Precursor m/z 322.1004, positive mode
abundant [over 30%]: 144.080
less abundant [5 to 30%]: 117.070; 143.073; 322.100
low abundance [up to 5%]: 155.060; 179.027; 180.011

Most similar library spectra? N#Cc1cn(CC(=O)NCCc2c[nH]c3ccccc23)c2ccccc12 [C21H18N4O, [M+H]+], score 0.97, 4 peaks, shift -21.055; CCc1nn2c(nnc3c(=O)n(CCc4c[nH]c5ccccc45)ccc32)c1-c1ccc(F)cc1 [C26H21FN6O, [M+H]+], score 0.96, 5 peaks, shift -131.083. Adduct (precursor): [M+H]+. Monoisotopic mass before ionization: 321.0936. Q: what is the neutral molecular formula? C18H15N3OS. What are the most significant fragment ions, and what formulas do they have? 144.080 C10H10N+, 143.073 C10H9N+. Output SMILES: O=C(NCCc1c[nH]c2ccccc12)c1nc2ccccc2s1. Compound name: N-[2-(1H-indol-3-yl)ethyl]-1,3-benzothiazole-2-carboxamide. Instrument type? Orbitrap ID-X. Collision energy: stepped or merged NCE 20/30/60.
